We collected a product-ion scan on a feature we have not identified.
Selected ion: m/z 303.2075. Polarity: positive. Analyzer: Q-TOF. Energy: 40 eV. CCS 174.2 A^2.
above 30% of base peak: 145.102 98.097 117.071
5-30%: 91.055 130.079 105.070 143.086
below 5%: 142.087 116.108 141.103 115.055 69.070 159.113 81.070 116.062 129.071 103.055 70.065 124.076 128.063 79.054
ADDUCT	[M+H]+
PRECURSOR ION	C18H27N2O2+
DIAGNOSTIC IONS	91.055 = benzyl/tropylium
FORMULA	C18H26N2O2
RDBE	7
SMILES	CC(O)C1CCN(C(=O)NC2CCCCc3ccccc32)C1
